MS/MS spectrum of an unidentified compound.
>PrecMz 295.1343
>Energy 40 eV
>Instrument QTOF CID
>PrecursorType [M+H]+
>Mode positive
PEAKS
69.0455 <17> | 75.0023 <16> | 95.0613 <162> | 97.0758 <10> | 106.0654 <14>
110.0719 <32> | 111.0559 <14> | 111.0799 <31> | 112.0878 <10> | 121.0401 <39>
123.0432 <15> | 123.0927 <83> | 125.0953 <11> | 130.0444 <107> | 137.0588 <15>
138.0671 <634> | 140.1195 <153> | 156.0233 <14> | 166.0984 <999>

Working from [M+H]+: M = 295.1343 - 1.0073 = 294.1270 Da.
Considering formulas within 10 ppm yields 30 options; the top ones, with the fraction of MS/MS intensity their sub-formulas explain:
C9H19FN6O2S -1.4 ppm, 98%
C12H18N6OS +2.5 ppm, 100%
C9H16F2N6O3 +6.2 ppm, 98%
C14H16F2N4O -7.5 ppm, 99%
Fragments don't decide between C12H18N6OS and C14H16F2N4O here. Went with C12H18N6OS (+2.5 ppm, RDBE 7).
Product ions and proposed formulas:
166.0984 C8H12N3O+, loss of C4H7N3S
140.1195 C7H14N3+, loss of C5H5N3OS
138.0671 C6H8N3O+, loss of C6H11N3S
130.0444 C4H8N3S+, loss of C8H11N3O
123.0927 C7H11N2+, loss of C5H8N4OS
121.0401 C6H5N2O+, loss of C6H14N4S
110.0719 C5H8N3+, loss of C7H11N3OS
95.0613 C5H7N2+, loss of C7H12N4OS
The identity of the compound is CCc1nnc(NC(=O)Nc2c(C)nn(CC)c2C)s1, formula C12H18N6OS.
